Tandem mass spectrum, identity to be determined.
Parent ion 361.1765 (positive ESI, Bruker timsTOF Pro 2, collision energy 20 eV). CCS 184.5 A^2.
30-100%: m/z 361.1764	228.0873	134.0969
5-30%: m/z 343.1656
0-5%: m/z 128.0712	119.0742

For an [M+H]+ ion, the uncharged species has mass 361.1765 - 1.0073 = 360.1692 Da.
Accurate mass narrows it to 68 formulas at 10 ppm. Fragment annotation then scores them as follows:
C12H24N8O3S 0.0 ppm, 100%
C16H25FN2O6 -1.2 ppm, 100%
C20H20N6O -1.8 ppm, 100%
C19H24N2O5 +1.9 ppm, 100%
C14H25ClN6O3 +4.3 ppm, 100%
Explained-intensity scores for C19H24N2O5 and C20H20N6O are indistinguishable; the molecular formula is C19H24N2O5 (+1.9 ppm, RDBE 9).
Which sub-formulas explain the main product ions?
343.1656 C19H23N2O4+, loss of water (H2O)
228.0873 C10H14NO5+, loss of C9H11N
134.0969 C9H12N+, loss of C10H13NO5
119.0742 C8H9N+, loss of C11H16NO5
Rough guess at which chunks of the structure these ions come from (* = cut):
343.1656 *C(=O)CC1CN(C(=O)C2CC(=O)N(c3ccccc3CC)C2)CCO1
228.0873 *C(=O)CC(*)C(=O)N1CCOC(CC(=O)O)C1
134.0969 *CN(*)c1ccccc1CC
119.0742 *N(*)c1ccccc1CC
What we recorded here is 2-{4-[1-(2-ethylphenyl)-5-oxopyrrolidine-3-carbonyl]morpholin-2-yl}acetic acid, with formula C19H24N2O5 and SMILES CCc1ccccc1N1CC(C(=O)N2CCOC(CC(=O)O)C2)CC1=O.
Alternative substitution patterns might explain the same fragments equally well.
